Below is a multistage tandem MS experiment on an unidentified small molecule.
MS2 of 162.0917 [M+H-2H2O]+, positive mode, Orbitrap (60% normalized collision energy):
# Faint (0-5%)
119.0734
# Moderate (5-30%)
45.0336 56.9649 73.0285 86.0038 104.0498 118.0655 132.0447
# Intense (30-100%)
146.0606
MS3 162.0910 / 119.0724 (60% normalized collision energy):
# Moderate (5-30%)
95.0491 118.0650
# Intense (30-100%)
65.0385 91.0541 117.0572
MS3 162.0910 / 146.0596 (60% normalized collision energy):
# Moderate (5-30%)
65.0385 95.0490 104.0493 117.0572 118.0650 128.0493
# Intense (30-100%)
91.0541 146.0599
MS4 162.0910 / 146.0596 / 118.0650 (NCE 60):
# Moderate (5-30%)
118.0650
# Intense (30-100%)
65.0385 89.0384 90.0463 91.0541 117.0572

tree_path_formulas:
C10H12NO+, minus C2H3O gives C8H9N+
C10H12NO+, minus CH4 gives C9H8NO+, minus CO gives C8H8N+
1. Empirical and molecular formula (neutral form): C10H15NO3
2. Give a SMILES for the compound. O=C(O)C1CC(=O)N(C2CCCC2)C1
